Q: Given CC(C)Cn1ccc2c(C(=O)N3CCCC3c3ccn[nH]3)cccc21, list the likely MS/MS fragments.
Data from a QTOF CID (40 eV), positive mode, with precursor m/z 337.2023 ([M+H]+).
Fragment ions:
strong (>30%): 200.108 [C13H14NO+]
medium (5-30%): 129.058 [C9H7N+] 172.112 [C12H14N+]
weak (<5%): 116.050 [C8H6N+] 144.045 [C9H6NO+]
Collision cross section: 184.6
